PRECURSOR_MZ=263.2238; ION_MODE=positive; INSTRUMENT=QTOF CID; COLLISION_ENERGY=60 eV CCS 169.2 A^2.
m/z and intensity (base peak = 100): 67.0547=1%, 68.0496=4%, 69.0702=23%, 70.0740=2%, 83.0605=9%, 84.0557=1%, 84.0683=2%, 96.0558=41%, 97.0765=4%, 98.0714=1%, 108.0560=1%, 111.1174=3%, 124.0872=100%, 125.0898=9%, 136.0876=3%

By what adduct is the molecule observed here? [M+H]+
Mass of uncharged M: 262.2157
The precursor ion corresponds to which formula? C15H27N4+
Dominant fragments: 124.0872 C6H10N3+, 96.0558 C4H6N3+, 69.0702 C5H9+
Fragment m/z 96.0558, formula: C4H6N3+
Anyone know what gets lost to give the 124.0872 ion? C9H17N
Determine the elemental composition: C15H26N4
Double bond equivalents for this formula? 5
Functional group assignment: secondary amine
What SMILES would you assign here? CC1CC(C)(C)CC1NCCc1nnc2n1CCC2
